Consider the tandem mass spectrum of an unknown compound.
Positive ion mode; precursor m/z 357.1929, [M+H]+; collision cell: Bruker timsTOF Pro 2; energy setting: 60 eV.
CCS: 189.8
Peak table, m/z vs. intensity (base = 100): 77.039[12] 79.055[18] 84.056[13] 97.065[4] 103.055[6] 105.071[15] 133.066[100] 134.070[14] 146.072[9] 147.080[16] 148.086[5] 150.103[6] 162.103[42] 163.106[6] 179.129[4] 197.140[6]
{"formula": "C19H24N4O3", "smiles": "c12cc(CC(=O)NCC3CC(c4nncn4C)CC3O)ccc1OCC2"}
